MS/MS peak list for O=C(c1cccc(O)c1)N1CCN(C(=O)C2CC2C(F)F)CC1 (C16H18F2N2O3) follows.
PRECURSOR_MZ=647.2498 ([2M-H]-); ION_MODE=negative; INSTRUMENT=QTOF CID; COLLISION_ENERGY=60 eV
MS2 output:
323.122 | 100 <C16H17F2N2O3->
283.109 | 28 <C16H15N2O3->
162.057 | 8
303.115 | 6 <C16H16FN2O3->
160.058 | 3 <C7H8F2NO->
231.078 | 2 <C12H11N2O3->
120.045 | 2 <C7H6NO->
Collision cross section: 244.2
